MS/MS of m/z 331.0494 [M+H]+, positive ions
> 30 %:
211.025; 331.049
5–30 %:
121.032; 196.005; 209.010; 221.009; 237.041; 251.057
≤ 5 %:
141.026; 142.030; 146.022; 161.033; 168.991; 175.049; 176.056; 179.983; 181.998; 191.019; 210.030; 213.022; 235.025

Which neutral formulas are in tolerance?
C11H14ClF3N2O2S (+1.4 ppm), C17H9F3N2S (-5.2 ppm), C10H20ClN2O2PS2 (+8.8 ppm); 100 CHNOPSFCl formulas within 10 ppm
Predicted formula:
C11H14ClF3N2O2S
Assign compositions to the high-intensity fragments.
251.057 C10H11ClF3N2+; 237.041 C9H9ClF3N2+; 221.009 C8H5ClF3N2+; 211.025 C7H7ClF3N2+; 209.010 C7H5ClF3N2+; 121.032 C4H9O2S+
m/z 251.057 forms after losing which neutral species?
CH4O2S
Identify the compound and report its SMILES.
CC(CS(C)(=O)=O)N(C)c1ncc(C(F)(F)F)cc1Cl
Can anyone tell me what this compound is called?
3-chloro-N-(1-methanesulfonylpropan-2-yl)-N-methyl-5-(trifluoromethyl)pyridin-2-amine
Which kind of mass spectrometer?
Bruker timsTOF Pro 2
Which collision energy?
20/40/60 eV combined
CCS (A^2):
162.6
